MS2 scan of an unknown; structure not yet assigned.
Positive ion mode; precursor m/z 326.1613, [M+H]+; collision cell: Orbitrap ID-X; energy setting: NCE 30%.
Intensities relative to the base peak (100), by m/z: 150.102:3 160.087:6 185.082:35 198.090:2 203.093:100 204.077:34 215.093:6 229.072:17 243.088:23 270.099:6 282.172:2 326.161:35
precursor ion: C17H20N5O2+
formula: C17H19N5O2
rdbe: 11
smiles: CC(C)(C)c1cc(NC(=O)c2ccc3nc(C4CC4)cn3n2)on1
name: N-(3-tert-butyl-1,2-oxazol-5-yl)-2-cyclopropylimidazo[1,2-b]pyridazine-6-carboxamide
